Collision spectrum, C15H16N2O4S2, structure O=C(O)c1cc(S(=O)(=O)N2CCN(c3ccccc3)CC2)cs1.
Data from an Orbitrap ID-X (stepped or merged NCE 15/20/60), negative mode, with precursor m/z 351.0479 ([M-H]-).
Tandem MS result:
      m/z  Height % assignment
-----------------------------
  56.9800         4
  63.9620         4      O2S-
  64.9698         7     HO2S-
  82.9956        26    C4H3S-
  97.0113         3
 118.0659        10    C8H8N-
 124.0222        11
 146.9577        11 C4H3O2S2-
 187.9843         8 C6H6NO2S2-
 307.0572       100 C14H15N2O2S2-
 351.0469         6 C15H15N2O4S2-
